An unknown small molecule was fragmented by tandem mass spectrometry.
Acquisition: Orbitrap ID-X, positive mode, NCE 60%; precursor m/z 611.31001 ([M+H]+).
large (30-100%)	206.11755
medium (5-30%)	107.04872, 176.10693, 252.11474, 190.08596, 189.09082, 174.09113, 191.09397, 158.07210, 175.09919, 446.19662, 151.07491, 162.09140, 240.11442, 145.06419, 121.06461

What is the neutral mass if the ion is [M+H]+? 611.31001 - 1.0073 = 610.3027 Da.
There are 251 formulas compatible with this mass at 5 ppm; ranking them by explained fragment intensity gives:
C38H43FN2O2S -0.3 ppm, 100%
C37H42N2O6 -2.5 ppm, 100%
C30H39FN8O5 0.0 ppm, 97%
C27H44Cl2N10O2 +0.3 ppm, 97%
Candidate C37H42N2O6 preferred (-2.5 ppm, RDBE 18); candidates such as C38H43FN2O2S achieve the same coverage only with more heteroatom kinds.
How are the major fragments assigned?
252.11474 C17H16O2+, loss of C20H27N2O4
206.11755 C12H16NO2+, loss of C25H27NO4
190.08596 C11H12NO2+, loss of C26H31NO4
176.10693 C11H14NO+, loss of C26H29NO5
107.04872 C7H7O+, loss of C30H36N2O5; hydroxybenzyl
Fragment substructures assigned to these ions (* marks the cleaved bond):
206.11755 *C1c2cc(OC)c(OC)cc2CCN1C
107.04872 *Cc1ccc(O)cc1
What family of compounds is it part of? Isoquinolines and derivatives / Benzylisoquinolines
Q: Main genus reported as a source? Nelumbo
Assigned: Liensinine / C37H42N2O6 / c1c2c(cc(Oc3cc(CC4c5cc(OC)c(OC)cc5CCN4C)ccc3O)c1OC)C(Cc1ccc(O)cc1)N(C)CC2
